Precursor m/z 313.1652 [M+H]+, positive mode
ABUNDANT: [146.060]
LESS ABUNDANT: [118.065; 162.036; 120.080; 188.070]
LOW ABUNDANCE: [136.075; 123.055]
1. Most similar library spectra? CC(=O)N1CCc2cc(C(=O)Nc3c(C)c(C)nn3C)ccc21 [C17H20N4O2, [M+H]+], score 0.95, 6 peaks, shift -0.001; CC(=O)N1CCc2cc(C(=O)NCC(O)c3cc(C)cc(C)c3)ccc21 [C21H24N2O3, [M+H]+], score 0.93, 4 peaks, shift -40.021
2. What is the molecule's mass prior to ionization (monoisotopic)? 312.1586
3. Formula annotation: C17H20N4O2
4. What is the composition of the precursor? C17H21N4O2+
5. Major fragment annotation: 188.070 C11H10NO2+, 146.060 C9H8NO+, 120.080 C8H10N+, 118.065 C8H8N+
6. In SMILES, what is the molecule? CCc1nn(C)cc1NC(=O)c1ccc2c(c1)CCN2C(C)=O
7. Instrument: Orbitrap ID-X
8. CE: NCE 60
